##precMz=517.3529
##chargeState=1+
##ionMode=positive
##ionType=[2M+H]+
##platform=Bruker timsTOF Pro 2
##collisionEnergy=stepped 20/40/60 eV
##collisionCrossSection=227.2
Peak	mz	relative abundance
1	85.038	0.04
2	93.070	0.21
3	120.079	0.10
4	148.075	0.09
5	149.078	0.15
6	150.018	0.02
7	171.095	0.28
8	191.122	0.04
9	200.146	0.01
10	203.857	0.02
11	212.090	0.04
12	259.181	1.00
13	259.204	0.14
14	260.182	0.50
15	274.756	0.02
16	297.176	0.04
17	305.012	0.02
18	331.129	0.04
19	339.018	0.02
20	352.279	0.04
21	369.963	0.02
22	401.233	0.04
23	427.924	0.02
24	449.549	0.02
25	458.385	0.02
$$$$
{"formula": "C16H22N2O", "fragments": "259.181 C16H23N2O+, 148.075 C9H10NO+, 120.079 C8H10N+, 93.070 C7H9+", "groups": "amide; secondary amine; benzene ring", "smiles": "c1cc(C(=O)NC)ccc1CNC12CCCCC1C2"}
